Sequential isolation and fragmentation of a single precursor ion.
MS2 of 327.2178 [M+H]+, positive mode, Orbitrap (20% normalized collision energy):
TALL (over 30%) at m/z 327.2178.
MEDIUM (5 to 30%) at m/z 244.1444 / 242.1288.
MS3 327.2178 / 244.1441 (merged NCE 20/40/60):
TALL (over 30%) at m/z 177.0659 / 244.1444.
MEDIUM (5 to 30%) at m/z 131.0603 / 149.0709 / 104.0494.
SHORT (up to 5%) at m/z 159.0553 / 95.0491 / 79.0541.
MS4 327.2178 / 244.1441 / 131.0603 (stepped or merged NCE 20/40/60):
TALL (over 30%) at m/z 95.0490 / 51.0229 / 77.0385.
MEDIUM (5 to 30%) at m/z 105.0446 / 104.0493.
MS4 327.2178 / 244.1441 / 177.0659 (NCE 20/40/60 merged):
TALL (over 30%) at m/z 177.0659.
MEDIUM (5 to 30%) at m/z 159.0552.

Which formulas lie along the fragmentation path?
C19H27N4O+, minus C5H9N gives C14H18N3O+, minus C6H11NO gives C8H7N2+
Q: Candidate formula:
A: C19H26N4O
Q: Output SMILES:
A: Cc1ccn2cc(C(=O)N3CCC(N4CCCCC4)CC3)nc2c1
